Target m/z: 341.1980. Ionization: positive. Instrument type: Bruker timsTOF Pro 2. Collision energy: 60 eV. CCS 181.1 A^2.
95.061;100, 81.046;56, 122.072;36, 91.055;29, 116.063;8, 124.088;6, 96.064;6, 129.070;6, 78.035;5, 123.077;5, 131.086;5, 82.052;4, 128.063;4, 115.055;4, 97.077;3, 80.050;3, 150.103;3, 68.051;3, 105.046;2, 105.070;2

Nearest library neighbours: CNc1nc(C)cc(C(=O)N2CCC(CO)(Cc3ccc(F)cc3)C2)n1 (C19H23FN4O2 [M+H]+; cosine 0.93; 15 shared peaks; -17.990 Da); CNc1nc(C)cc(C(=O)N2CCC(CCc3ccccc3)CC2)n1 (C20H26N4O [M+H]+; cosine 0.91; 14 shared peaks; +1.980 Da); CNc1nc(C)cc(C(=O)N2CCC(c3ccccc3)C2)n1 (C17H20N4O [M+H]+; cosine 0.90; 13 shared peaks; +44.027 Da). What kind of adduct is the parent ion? [M+H]+. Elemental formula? C19H24N4O2. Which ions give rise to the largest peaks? 124.088 C6H10N3+, 122.072 C6H8N3+, 116.063 C9H8+, 95.061 C5H7N2+, 91.055 C7H7+. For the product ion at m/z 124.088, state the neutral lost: C13H15NO2. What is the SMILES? CNc1nc(C)cc(C(=O)N2CCOC(CCc3ccccc3)C2)n1. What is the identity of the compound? N,4-dimethyl-6-[2-(2-phenylethyl)morpholine-4-carbonyl]pyrimidin-2-amine.
